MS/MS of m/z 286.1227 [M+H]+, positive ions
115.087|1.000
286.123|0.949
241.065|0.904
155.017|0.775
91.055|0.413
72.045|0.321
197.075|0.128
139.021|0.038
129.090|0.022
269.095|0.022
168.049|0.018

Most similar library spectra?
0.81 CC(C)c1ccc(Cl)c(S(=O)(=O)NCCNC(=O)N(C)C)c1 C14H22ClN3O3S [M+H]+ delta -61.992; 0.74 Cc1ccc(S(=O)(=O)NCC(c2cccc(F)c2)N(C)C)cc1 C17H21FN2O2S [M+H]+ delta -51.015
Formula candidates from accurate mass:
C9H20FN3O4S (-1.5 ppm), C10H13F2N7O (+1.6 ppm), C12H19N3O3S (+2.5 ppm), C12H19F4NS (-7.0 ppm); 28 CHNOPSFCl formulas within 10 ppm
From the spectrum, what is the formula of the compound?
C12H19N3O3S
From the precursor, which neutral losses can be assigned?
C2H7N (dimethylamine or ethylamine) to 241.065
Elucidated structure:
Cc1ccccc1S(=O)(=O)NCCNC(=O)N(C)C
Name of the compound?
3,3-dimethyl-1-[2-(2-methylbenzenesulfonamido)ethyl]urea
Which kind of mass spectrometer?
Bruker timsTOF Pro 2
Energy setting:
20 eV
CCS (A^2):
161.8
